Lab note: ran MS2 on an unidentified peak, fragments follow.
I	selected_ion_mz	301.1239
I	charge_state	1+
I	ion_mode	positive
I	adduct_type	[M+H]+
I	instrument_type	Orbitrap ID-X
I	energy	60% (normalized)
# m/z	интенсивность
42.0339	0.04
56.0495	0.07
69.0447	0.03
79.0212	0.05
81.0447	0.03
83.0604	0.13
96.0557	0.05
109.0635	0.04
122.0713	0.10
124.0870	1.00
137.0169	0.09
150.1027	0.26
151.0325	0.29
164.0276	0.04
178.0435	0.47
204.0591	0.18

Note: [M+H]+ assumed; M = 301.1239 - 1.0073 = 300.1166 Da.
With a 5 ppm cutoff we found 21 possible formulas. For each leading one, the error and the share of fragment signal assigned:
C11H17FN6OS -0.8 ppm, 100%
C14H16N6S +3.0 ppm, 98%
C13H18ClFN4O +4.4 ppm, 95%
Rather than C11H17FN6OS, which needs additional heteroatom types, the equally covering C14H16N6S is selected (+3.0 ppm, RDBE 10).
Formulas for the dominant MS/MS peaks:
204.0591 C10H10N3S+, loss of C4H7N3
178.0435 C8H8N3S+, loss of C6H9N3
150.1027 C8H12N3+, loss of C6H5N3S
124.0870 C6H10N3+, loss of C8H7N3S
83.0604 C4H7N2+, loss of C10H10N4S
Best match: Cn1ccnc1N1CCN(c2nc3cnccc3s2)CC1 [C14H16N6S]
